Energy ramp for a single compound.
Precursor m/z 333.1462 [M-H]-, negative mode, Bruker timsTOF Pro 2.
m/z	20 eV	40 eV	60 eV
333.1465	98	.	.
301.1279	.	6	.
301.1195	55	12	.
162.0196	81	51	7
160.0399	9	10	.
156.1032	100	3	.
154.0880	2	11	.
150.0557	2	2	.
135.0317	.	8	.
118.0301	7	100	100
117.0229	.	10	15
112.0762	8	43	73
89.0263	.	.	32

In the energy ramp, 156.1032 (C8H14NO2-) starts as the base peak and 118.0301 (C7H4NO-) ends as it.
{"fragments": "301.1195 C16H17N2O4-, 162.0196 C8H4NO3-, 160.0399 C9H6NO2-, 156.1032 C8H14NO2-, 154.0880 C8H12NO2-, 118.0301 C7H4NO-, 117.0229 C7H3NO-, 112.0762 C6H10NO-", "formula": "C17H22N2O5", "smiles": "COC(=O)Nc1cccc(C(=O)OCCN2CCCCCC2=O)c1", "name": "2-(2-oxoazepan-1-yl)ethyl 3-[(methoxycarbonyl)amino]benzoate"}
